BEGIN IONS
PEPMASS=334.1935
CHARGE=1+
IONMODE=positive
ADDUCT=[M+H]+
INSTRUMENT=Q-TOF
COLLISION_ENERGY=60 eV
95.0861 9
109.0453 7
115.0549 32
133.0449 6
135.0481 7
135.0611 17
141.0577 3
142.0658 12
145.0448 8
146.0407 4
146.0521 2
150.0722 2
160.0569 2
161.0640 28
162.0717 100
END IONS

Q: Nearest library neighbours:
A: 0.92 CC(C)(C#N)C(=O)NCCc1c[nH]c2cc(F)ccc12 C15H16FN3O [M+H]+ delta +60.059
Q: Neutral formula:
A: C18H24FN3O2
Q: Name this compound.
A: 3-[2-(5-fluoro-1H-indol-3-yl)ethyl]-1-[(2-methyloxan-4-yl)methyl]urea
Q: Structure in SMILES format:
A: CC1CC(CNC(=O)NCCc2c[nH]c3ccc(F)cc23)CCO1
